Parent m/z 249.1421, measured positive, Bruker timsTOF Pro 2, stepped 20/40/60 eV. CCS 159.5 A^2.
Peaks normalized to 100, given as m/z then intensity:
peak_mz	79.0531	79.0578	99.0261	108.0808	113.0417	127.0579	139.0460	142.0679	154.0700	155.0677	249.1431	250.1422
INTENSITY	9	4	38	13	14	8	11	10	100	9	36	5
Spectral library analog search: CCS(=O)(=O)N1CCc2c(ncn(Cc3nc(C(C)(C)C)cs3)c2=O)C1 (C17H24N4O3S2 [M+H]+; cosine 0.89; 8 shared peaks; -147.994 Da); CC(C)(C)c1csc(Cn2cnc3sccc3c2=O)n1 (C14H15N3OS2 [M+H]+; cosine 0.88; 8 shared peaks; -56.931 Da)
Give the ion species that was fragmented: [M+H-H2O]+
Which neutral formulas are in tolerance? C14H22N2OS (+0.4 ppm), C11H23FN2O2S (-3.9 ppm), C12H27O2PS (-5.8 ppm), C13H27ClOS (-6.5 ppm); 14 CHNOPSFCl formulas within 10 ppm
What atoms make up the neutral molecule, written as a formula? C14H22N2OS
Label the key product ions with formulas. 154.0700 C8H12NS+, 142.0679 C7H12NS+, 139.0460 C7H9NS+, 108.0808 C7H10N+, 79.0531 C6H7+
Predicted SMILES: CC(C)(C)c1csc(CN2CC(O)(C3CC3)C2)n1
Compound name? 1-[(4-tert-butyl-1,3-thiazol-2-yl)methyl]-3-cyclopropylazetidin-3-ol
